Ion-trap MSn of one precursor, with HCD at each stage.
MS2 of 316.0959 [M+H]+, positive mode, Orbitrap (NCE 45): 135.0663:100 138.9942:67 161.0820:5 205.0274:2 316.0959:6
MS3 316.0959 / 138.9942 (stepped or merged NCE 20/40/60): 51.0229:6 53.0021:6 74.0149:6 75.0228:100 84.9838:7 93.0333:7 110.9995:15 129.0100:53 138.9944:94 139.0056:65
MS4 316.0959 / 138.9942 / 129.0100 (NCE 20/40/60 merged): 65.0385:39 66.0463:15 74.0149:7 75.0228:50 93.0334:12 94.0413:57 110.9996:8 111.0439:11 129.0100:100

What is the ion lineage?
C15H15ClN5O+, minus C8H11N5 gives C7H4ClO+
Question: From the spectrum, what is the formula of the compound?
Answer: C15H14ClN5O
Question: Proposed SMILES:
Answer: O=C(NCCCc1cnc2ncnn2c1)c1cccc(Cl)c1
